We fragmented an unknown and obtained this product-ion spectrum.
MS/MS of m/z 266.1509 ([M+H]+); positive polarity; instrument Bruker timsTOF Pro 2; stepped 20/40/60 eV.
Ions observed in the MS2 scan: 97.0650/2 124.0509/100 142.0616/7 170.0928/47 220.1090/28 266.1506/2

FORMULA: C13H19N3O3
RDBE: 6
SMILES: CCOC(=O)c1cn(C)nc1NC(=O)CC1CCC1
